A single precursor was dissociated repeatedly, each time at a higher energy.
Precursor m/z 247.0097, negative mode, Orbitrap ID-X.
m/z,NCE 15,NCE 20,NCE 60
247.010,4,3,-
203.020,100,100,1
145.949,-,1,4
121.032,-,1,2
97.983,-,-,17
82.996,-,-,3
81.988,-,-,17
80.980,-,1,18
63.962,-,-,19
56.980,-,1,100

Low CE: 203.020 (C8H11O2S2-) most intense. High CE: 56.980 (C2HS-) most intense.
Q: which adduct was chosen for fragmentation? [M-H]-. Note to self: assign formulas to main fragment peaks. 203.020 C8H11O2S2-; 97.983 C4H2OS-; 81.988 C4H2S-; 80.980 C4HS-; 63.962 O2S-; 56.980 C2HS-. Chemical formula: C9H12O4S2. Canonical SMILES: CC(C)(C)S(=O)(=O)c1ccc(C(=O)O)s1.
